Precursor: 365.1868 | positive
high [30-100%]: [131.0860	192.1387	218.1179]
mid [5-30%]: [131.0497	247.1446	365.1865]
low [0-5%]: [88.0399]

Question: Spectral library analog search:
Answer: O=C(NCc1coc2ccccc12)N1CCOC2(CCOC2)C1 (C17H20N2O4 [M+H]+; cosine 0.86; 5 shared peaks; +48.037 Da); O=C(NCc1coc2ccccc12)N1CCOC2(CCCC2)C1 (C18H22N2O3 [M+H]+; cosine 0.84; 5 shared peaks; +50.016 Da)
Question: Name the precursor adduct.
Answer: [M+H]+
Question: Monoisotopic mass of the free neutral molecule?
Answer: 364.1787
Question: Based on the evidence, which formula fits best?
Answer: C22H24N2O3
Question: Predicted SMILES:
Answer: C1C(CCc2ccccc2)OCCN1C(=O)NCc1coc2ccccc12
Question: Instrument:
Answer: Bruker timsTOF Pro 2
Question: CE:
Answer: 20 eV
Question: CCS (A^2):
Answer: 183.6
